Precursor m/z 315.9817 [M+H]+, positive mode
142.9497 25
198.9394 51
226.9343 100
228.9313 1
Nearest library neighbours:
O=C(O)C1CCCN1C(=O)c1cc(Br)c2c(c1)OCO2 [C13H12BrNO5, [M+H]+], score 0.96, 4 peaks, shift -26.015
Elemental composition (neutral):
C11H10BrNO5
Putative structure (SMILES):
O1COc2c(Br)cc(C(=O)NC(C)C(=O)O)cc21
Which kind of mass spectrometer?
Bruker timsTOF Pro 2
CE:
40 eV
Collision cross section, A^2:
160.3
